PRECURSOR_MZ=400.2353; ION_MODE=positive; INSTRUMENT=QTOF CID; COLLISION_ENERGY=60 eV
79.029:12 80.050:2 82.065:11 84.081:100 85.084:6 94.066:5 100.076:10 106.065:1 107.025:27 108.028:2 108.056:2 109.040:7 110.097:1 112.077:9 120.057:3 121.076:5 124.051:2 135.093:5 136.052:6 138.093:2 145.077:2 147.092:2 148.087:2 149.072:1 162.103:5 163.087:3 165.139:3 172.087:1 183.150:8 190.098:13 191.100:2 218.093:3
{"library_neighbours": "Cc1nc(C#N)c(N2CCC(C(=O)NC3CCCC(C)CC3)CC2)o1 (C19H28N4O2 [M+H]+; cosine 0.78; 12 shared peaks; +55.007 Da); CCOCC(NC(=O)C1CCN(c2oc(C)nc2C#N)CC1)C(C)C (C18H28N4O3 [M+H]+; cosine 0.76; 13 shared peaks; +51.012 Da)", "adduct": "[M+H]+", "formula": "C21H29N5O3", "fragments": "190.098 C10H12N3O+; 183.150 C10H19N2O+; 112.077 C6H10NO+; 107.025 C5H3N2O+; 100.076 C5H10NO+; 84.081 C5H10N+; 82.065 C5H8N+; 79.029 C4H3N2+", "diagnostic_ions": "84.081 = tetrahydropyridinium (piperidine type)", "smiles": "Cc1nc(C#N)c(N2CCC(C(=O)N3CCCC(N4CCCCC4=O)C3)CC2)o1"}
